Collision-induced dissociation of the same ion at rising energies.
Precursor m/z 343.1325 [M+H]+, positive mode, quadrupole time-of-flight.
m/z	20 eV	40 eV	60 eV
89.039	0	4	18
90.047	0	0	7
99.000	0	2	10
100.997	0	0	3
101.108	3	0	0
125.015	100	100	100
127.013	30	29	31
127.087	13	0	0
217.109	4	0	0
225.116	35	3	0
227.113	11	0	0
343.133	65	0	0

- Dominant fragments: 225.116 C12H18ClN2+; 127.087 C6H11N2O+; 125.015 C7H6Cl+; 89.039 C7H5+
- Deduce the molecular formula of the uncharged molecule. C18H19ClN4O
- Any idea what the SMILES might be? N#Cc1c[nH]c(C(=O)N2CCCN(Cc3ccc(Cl)cc3)CC2)c1
- Identify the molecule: 5-{4-[(4-chlorophenyl)methyl]-1,4-diazepane-1-carbonyl}-1H-pyrrole-3-carbonitrile
